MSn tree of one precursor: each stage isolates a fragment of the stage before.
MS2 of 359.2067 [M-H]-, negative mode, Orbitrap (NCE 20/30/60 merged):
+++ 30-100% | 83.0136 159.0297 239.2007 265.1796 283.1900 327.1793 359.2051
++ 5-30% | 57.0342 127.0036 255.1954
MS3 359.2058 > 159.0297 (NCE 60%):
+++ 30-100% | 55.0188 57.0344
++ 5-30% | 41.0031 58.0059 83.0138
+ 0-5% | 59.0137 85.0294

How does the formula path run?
C18H31O7- -(C12H24O2)-> C6H7O5-
Empirical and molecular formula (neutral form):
C18H32O7
Which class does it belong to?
Organic acids and derivatives > Carboxylic acids and derivatives > Tricarboxylic acids and derivatives
Structure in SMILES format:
C(CCCCCC)CCCC(C(=O)O)C(O)(CCC(=O)OC)C(=O)O
